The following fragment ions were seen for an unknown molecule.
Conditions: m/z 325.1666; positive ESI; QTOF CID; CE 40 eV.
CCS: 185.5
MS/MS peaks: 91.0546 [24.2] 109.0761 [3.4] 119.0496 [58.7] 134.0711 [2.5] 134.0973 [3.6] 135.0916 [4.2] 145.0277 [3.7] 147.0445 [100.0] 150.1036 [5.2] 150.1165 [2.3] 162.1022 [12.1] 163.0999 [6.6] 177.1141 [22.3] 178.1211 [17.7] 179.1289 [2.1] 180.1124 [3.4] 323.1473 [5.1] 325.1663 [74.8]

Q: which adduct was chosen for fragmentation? [M+H]+. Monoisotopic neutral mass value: 324.1586. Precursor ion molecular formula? C18H21N4O2+. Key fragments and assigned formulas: 178.1211 C11H16NO+; 177.1141 C9H13N4+; 163.0999 C8H11N4+; 162.1022 C9H12N3+; 150.1036 C8H12N3+; 147.0445 C9H7O2+; 119.0496 C8H7O+; 91.0546 C7H7+. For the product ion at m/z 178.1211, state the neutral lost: C7H5N3O. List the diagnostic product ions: 91.0546 = benzyl/tropylium. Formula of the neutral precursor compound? C18H20N4O2. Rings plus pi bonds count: 11. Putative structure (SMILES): CN(C)c1cc2c(nn1)CCN(C(=O)c1ccc3c(c1)COC3)C2.
